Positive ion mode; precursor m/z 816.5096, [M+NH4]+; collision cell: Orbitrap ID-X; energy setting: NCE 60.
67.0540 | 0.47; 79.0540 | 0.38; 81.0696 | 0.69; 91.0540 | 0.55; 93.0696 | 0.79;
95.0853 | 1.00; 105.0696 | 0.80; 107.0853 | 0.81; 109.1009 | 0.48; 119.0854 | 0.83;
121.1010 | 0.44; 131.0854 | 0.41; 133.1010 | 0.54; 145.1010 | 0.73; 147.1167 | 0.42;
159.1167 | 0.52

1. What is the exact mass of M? 798.4766
2. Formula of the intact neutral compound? C42H70O14
3. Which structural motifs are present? alcohol; glycoside; steroid-type tetracycle
4. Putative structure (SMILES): CC(=CCCC(CO)C1CCC2(C)C3CCC4C(C)(C)C(OC5OC(CO)C(O)C(O)C5O)CC(O)C45CC35CCC12C)COC1OC(CO)C(O)C(O)C1O
